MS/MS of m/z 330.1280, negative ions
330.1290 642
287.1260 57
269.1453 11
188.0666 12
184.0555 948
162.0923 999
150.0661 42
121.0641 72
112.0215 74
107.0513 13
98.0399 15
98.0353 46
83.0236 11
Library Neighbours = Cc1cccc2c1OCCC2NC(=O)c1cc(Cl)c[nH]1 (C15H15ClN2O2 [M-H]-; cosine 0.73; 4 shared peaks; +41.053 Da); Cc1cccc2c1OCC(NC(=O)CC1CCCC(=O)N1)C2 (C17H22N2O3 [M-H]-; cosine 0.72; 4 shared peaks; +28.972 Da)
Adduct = [M-H]-
Candidate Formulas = C17H21N3O2S (-0.5 ppm), C8H23FN7O2PS (-0.9 ppm), C12H22ClN7S (+2.1 ppm), C25H17N (-2.5 ppm), C18H22NO3P (+4.7 ppm); 53 CHNOPSFCl formulas within 10 ppm
Formula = C17H21N3O2S
Precursor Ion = C17H20N3O2S-
Rdbe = 9
Smiles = N(Cc1ncc(CC)s1)C(=O)NC1COc2c(C)cccc2C1
Instrument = Bruker timsTOF Pro 2
Collision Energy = 20 eV
Ccs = 186.1
